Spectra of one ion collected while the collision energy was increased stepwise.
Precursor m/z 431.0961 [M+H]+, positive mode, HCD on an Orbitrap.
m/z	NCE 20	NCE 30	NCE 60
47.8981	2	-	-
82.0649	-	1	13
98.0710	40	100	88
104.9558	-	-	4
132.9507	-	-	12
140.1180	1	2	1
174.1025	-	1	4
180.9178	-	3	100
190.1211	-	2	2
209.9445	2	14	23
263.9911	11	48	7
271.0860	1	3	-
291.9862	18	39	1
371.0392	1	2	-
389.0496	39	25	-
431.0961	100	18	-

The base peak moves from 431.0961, C17H24ClN4O3S2+, at the lowest energy to 180.9178, C4H2ClO2S2+, at the highest.
formula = C17H23ClN4O3S2
smiles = Cc1cc(NC(=O)C2CCN(S(=O)(=O)c3ccc(Cl)s3)CC2)n(C(C)C)n1
